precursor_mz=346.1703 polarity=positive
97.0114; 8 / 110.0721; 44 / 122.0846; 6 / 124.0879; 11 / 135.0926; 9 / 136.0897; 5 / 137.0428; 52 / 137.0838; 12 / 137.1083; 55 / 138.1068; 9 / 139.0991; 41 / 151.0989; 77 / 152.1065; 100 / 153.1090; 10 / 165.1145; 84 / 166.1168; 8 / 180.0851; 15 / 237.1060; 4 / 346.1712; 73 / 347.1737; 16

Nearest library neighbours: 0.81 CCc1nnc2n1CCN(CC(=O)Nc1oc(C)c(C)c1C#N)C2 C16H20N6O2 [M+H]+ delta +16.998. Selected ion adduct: [M+H]+. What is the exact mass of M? 345.1623. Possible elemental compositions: C17H23N5OS (+2.0 ppm), C16H28ClN3OS (-3.3 ppm), C14H27N5OS2 (-7.8 ppm), C10H28N5O4PS (+8.9 ppm); 45 CHNOPSFCl formulas within 10 ppm. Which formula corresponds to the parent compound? C17H23N5OS. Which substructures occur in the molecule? amide, tertiary amine, pyrrolidine, thiophene. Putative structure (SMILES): CCc1nnc2n1CCN(CC(=O)N1CCCC1c1cccs1)C2. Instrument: Bruker timsTOF Pro 2. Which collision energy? 40 eV. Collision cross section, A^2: 175.2.
